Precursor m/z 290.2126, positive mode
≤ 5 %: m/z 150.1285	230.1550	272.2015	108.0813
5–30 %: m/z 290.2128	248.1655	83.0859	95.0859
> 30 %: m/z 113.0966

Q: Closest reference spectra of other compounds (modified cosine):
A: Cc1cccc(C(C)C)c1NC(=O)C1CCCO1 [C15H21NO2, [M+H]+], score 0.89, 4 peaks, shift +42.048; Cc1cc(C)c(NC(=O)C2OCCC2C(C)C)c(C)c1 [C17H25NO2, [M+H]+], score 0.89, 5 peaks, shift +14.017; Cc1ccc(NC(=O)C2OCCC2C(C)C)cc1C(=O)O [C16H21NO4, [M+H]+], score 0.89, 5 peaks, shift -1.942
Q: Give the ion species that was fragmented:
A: [M+H]+
Q: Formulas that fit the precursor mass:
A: C15H28FNO3 (0.0 ppm), C18H27NO2 (+4.0 ppm), C13H28ClN5 (+6.9 ppm), C15H31NO2S (-7.7 ppm), C13H25F2N5 (-8.6 ppm); 7 CHNOPSFCl formulas within 10 ppm
Q: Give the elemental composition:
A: C18H27NO2
Q: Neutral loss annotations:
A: C3H6 (propene) to 248.1655
Q: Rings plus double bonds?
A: 6
Q: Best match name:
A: (2R,3R)-N-[2-methyl-6-(propan-2-yl)phenyl]-3-(propan-2-yl)oxolane-2-carboxamide
Q: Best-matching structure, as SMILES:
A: Cc1cccc(C(C)C)c1NC(=O)C1OCCC1C(C)C
Q: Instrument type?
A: Bruker timsTOF Pro 2
Q: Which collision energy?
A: 20 eV
Q: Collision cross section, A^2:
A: 168.7
